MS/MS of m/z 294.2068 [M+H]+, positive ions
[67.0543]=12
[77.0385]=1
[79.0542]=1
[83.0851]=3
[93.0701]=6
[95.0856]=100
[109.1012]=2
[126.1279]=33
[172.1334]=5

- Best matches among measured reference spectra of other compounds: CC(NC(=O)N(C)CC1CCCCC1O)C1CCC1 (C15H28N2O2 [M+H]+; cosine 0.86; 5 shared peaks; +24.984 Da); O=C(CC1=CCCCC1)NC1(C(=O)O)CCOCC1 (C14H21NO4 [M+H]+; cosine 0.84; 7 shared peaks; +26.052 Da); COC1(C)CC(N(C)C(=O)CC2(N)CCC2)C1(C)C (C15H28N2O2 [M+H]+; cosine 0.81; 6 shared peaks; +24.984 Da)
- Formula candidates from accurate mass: C17H27NO3 (+1.5 ppm), C15H29F2NS (+2.2 ppm), C14H28FNO4 (-2.4 ppm), C12H28ClN5O (+4.4 ppm); 9 CHNOPSFCl formulas within 10 ppm
- Neutral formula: C17H27NO3
- Deduce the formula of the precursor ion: C17H28NO3+
- Compute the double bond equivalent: 5
- Output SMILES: O=C(NC(CC1CCCCC1)C(=O)O)C1CCC2CC2C1
- Instrument: Bruker timsTOF Pro 2
- Collision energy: 40 eV
- CCS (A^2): 173.6
